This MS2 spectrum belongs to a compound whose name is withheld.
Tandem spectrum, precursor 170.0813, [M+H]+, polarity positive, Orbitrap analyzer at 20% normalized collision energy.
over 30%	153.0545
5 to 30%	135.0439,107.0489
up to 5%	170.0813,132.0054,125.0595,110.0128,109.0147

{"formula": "C8H11NO3", "groups": "phenol, primary amine, benzene ring", "name": "5-Hydroxydopamine", "smiles": "C(N)Cc1cc(O)c(O)c(O)c1", "reported_from": "Vachellia rigidula"}
